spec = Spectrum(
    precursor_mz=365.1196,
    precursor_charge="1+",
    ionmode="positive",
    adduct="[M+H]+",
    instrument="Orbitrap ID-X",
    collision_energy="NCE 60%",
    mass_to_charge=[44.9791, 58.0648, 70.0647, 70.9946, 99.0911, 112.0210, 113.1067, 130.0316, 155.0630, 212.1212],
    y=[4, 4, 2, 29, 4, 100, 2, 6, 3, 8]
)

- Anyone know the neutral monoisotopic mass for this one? 364.1125
- Parent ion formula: C17H22ClN4OS+
- Assignment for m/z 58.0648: C3H8N+
- Identify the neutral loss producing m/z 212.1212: C7H4ClNO
- What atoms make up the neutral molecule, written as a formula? C17H21ClN4OS
- Which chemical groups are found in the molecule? tertiary amine, urea, benzene ring, thiazole, aryl chloride
- Translate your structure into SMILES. Cc1nc(CN2CCCN(C(=O)Nc3cccc(Cl)c3)CC2)cs1
